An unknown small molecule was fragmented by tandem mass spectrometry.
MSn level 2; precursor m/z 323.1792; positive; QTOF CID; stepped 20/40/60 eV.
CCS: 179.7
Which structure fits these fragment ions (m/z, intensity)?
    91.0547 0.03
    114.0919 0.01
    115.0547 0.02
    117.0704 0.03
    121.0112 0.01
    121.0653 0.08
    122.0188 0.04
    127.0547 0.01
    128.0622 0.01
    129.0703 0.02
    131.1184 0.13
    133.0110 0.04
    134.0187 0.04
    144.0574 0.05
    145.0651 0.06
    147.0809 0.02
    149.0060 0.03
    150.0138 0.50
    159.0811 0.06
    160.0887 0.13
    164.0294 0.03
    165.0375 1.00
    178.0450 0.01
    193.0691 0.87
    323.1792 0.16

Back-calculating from [M+H]+, 323.1792 - 1.0073 yields a neutral mass of 322.1719 Da.
Neutral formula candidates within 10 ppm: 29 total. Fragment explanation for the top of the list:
C17H26N2O2S +1.3 ppm, 100%
C12H27ClN6S +4.0 ppm, 62%
C22H23FO -4.3 ppm, 16%
C10H23FN8OS +6.1 ppm, 35%
C17H23FN2O3 +8.2 ppm, 20%
Formula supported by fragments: C17H26N2O2S, +1.3 ppm, RDBE 6.
Main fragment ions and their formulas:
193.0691 C11H13OS+, loss of C6H14N2O
165.0375 C9H9OS+, loss of C8H18N2O
160.0887 C11H12O+, loss of C6H15N2OS
159.0811 C11H11O+, loss of C6H16N2OS
150.0138 C8H6OS+, loss of C9H21N2O
145.0651 C10H9O+, loss of C7H18N2OS
144.0574 C10H8O+, loss of C7H19N2OS
131.1184 C6H15N2O+, loss of C11H12OS
121.0653 C8H9O+, loss of C9H18N2OS
Assign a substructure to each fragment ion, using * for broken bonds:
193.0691 *C1CCCSc2ccc(OC)cc21
165.0375 *CCSc1ccc(OC)cc1*
150.0138 *CSc1ccc(OC)cc1*
131.1184 *NCC(C)(C)C(=O)NC
This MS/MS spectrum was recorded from CNC(=O)C(C)(C)CNC1CCCSc2ccc(OC)cc21, which has the formula C17H26N2O2S.
